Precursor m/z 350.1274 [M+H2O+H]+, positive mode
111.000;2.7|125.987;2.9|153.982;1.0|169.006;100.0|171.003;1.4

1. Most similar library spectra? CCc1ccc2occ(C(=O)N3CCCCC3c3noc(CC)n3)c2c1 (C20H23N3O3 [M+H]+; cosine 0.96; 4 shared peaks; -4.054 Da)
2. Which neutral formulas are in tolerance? C11H22FNO7S (-1.6 ppm), C15H17N5O2S (-2.2 ppm), C13H11F2N9 (-3.0 ppm), C14H22ClN3O2S (-7.8 ppm); 60 CHNOPSFCl formulas within 10 ppm
3. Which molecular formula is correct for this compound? C15H17N5O2S
4. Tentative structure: c1(C(N)=O)ccsc1NC(=O)C(C)N1CCc2cncnc2C1
5. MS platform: Bruker timsTOF Pro 2
6. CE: 40 eV
7. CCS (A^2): 183.2
